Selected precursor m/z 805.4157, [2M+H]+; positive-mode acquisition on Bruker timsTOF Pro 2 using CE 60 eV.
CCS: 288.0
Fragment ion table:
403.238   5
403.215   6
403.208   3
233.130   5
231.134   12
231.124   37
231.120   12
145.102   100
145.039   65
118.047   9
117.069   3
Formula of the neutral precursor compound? C24H26N4O2. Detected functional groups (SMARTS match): amide, benzene ring, piperazine, imidazole. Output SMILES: Cc1ccccc1C1(C(=O)N2CCN(C(=O)c3ccc4[nH]cnc4c3)CC2)CCC1.
